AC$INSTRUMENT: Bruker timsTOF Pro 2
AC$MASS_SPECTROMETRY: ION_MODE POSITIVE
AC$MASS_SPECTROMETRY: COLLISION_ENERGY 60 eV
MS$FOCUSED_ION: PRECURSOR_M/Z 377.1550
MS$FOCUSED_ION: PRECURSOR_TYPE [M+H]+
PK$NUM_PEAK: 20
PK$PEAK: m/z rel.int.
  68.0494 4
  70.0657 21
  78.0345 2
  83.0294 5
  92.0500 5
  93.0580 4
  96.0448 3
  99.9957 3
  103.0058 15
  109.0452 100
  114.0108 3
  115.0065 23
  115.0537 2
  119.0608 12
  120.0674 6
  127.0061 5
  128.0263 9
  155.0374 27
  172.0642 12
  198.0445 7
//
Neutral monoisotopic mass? 376.1466. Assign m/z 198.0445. C8H9ClN3O+. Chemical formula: C19H22ClFN4O. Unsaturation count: 10. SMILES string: O=C(NCC1(c2ccc(F)cc2)CCC1)N1CCC(n2cc(Cl)cn2)C1. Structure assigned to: 3-(4-chloro-1H-pyrazol-1-yl)-N-{[1-(4-fluorophenyl)cyclobutyl]methyl}pyrrolidine-1-carboxamide.
